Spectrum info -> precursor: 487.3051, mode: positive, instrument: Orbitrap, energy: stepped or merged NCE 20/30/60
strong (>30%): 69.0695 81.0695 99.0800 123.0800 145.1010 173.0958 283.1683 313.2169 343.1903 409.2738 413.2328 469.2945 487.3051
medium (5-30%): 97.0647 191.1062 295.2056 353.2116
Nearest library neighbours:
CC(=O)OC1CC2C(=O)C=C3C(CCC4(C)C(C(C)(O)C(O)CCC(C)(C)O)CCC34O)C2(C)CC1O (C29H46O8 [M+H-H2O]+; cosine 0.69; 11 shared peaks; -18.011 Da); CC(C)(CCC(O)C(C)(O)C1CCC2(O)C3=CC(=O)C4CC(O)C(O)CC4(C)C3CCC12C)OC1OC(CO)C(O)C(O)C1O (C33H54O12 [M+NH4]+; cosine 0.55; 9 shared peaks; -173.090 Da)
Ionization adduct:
[M+H-2H2O]+
Neutral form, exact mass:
522.3193
What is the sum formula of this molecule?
C29H46O8
Parent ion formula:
C29H43O6+
Annotated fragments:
469.2945 C29H41O5+; 413.2328 C25H33O5+; 69.0695 C5H9+
What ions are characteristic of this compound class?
69.0695 = prenyl cation
Anyone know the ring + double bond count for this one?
7
Identify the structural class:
Steroids and steroid derivatives
NPClassifier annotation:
Terpenoids > Steroids
Structure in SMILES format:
C1CC(C(C)(O)C(O)CCC(C)(C)O)C2(C)CCC3C(=CC(=O)C4CC(O)C(OC(C)=O)CC43C)C12O
Compound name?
2-O-Acetyl-20-hydroxyecdysone
Which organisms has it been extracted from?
Rhaponticum carthamoides
